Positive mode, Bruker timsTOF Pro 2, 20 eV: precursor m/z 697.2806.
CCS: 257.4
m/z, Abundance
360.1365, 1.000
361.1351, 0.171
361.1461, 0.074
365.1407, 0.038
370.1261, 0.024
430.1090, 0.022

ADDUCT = [2M+Na]+
FORMULA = C16H23N3O3S
